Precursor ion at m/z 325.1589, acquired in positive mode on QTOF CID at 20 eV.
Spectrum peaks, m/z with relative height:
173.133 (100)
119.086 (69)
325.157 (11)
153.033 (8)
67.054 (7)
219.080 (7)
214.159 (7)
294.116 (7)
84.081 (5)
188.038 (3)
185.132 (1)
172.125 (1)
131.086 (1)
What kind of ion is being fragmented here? [M+H]+. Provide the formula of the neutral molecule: C16H24N2O3S. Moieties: amide; sulfonamide; benzene ring. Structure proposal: C1(CNC(=O)CS(=O)(=O)NC)(c2ccc(C)c(C)c2)CCC1.
